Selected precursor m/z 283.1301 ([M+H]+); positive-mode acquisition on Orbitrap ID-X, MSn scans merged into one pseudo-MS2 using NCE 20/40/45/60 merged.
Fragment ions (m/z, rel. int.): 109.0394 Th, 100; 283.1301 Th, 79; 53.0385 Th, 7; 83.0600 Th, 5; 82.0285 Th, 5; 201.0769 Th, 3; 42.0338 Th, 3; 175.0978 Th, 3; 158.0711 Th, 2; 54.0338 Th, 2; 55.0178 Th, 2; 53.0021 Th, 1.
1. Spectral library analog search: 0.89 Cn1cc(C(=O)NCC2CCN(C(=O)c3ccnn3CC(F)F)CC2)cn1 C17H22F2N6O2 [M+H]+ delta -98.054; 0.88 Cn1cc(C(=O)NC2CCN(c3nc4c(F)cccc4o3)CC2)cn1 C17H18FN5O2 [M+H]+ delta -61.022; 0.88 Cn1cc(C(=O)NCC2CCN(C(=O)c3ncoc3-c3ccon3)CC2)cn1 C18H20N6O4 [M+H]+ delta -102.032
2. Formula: C14H14N6O
3. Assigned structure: n1c(-c2cccc(NC(=O)c3cnn(C)c3)c2)n[nH]c1C
